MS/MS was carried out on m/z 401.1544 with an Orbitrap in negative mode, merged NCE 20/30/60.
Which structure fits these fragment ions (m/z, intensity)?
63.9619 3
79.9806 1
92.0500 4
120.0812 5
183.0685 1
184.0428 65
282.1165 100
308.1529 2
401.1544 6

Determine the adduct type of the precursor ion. [M-H]-
Monoisotopic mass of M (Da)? 402.1613
Ion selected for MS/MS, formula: C21H25N2O4S-
What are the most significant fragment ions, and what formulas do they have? 282.1165 C14H20NO3S-; 184.0428 C8H10NO2S-; 120.0812 C8H10N-; 92.0500 C6H6N-
Interpret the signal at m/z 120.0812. C8H10N-
Determine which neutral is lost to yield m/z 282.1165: C7H5NO
Write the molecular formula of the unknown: C21H26N2O4S
IHD? 10
Detected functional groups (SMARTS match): sulfonamide, carbamate, benzene ring
Suggested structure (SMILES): Cc1ccc(C)c(S(=O)(=O)NC2CCCC(OC(=O)Nc3ccccc3)C2)c1
